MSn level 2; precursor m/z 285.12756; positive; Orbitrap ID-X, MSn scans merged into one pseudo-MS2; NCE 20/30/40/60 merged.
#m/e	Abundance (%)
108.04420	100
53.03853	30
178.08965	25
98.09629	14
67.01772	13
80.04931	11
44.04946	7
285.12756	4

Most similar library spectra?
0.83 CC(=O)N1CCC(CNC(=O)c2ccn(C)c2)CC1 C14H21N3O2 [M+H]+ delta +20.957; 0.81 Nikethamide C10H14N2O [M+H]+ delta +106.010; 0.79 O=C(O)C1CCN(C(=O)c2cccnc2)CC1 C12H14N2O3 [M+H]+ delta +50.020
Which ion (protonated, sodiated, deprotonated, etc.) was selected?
[M+H]+
Possible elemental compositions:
C13H18ClFN4 (-0.4 ppm), C13H20N2O3S (+2.9 ppm), C12H22ClFO4 (+4.3 ppm); 15 CHNOPSFCl formulas within 5 ppm
Which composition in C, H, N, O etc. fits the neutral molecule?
C13H20N2O3S
How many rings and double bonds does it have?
5
Proposed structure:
Cc1[nH]ccc1C(=O)N1CCCC(S(C)(=O)=O)CC1
